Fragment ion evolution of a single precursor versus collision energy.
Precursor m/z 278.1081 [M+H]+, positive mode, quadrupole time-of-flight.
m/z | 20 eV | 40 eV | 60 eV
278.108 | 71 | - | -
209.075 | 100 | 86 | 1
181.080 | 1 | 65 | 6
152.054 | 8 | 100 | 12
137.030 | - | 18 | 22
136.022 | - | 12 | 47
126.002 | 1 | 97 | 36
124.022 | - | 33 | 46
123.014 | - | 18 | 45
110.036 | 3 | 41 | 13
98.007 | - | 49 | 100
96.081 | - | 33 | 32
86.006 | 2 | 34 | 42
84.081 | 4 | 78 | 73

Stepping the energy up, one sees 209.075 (C10H13N2OS+) lose its lead to 98.007 (C4H4NS+).
{"formula": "C12H15N5OS", "smiles": "c1(C2CCCCN2C(=O)Cn2cncn2)nccs1"}
